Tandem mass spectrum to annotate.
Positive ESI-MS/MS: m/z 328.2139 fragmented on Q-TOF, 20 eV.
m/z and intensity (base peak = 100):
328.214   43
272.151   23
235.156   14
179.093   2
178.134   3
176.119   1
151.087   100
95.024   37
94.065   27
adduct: [M+H]+
precursor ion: C18H26N5O+
neutral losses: C4H8 (butene) to 272.151
formula: C18H25N5O
smiles: CC(C)(C)n1cc(C(=O)N2CCN(Cc3cccnc3)CC2)cn1
